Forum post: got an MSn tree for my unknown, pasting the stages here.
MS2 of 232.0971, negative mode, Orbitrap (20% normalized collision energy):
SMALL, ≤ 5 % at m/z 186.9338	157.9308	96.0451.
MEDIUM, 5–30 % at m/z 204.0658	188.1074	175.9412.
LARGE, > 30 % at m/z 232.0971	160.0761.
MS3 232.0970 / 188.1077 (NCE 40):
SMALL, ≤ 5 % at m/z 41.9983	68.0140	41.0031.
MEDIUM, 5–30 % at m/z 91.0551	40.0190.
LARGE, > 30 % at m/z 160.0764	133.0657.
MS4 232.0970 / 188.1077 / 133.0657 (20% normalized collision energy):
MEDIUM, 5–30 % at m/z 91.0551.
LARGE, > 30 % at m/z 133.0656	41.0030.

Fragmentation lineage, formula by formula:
C13H14NO3-, minus CO2 gives C12H14NO-, minus C3H5N gives C9H9O-
What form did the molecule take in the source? [M-H]-
Based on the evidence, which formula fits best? C13H15NO3
Best-matching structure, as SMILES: Cc1cccc(C(=O)NC2(C(=O)O)CCC2)c1
